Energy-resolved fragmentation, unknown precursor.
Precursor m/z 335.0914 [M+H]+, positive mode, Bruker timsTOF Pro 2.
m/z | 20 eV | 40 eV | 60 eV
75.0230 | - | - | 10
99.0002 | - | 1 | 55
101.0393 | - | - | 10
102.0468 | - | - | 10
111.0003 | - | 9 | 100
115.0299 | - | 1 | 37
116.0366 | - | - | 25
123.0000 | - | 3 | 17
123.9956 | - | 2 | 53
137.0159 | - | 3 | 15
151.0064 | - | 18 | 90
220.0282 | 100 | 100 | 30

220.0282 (C10H7ClN3O+) dominates at low energy and 111.0003 (C6H4Cl+) at high energy.
Fragments	220.0282 C10H7ClN3O+, 111.0003 C6H4Cl+
Formula	C15H15ClN4O3
Smiles	Cc1nn(-c2cccc(Cl)c2)nc1C(=O)N(CC(=O)O)C1CC1
Name	2-{1-[2-(3-chlorophenyl)-5-methyl-2H-1,2,3-triazol-4-yl]-N-cyclopropylformamido}acetic acid
